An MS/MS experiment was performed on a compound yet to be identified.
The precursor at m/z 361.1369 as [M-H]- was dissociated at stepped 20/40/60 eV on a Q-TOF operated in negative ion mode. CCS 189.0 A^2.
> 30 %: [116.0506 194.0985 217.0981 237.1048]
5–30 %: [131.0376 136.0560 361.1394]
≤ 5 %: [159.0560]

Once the [M-H]- adduct is accounted for, M = 361.1369 + 1.0073 = 362.1442 Da.
Of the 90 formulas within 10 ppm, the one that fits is C19H20F2N2O3 (-0.1 ppm, RDBE 10).
Annotated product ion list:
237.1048 C12H14FN2O2-, loss of C7H5FO
217.0981 C12H13N2O2-, loss of C7H6F2O
194.0985 C11H13FNO-, loss of C8H6FNO2
131.0376 C8H5NO-, loss of C11H14F2NO2
116.0506 C8H6N-, loss of C11H13F2NO3
Putative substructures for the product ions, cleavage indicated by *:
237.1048 *NC(=O)C(c1ccccc1F)N1CCOCC1
217.0981 *NC(=O)C(c1ccccc1*)N1CCOCC1
194.0985 *C(c1ccccc1F)N1CCOCC1
Formula C19H20F2N2O3 - structure O=C(NCc1ccc(O)c(F)c1)C(c1ccccc1F)N1CCOCC1.
